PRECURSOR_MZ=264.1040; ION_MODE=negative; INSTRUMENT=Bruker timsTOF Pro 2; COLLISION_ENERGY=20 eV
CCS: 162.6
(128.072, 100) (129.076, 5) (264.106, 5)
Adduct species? [M-H]-. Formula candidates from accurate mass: C11H21Cl2N3 (+0.1 ppm), C14H16FNO3 (-0.5 ppm), C9H20ClN5S (-5.7 ppm), C14H19NO2S (-9.0 ppm); 18 CHNOPSFCl formulas within 10 ppm. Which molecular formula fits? C14H16FNO3. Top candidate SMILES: O=C(O)C1CCCCN1C(=O)Cc1ccc(F)cc1.
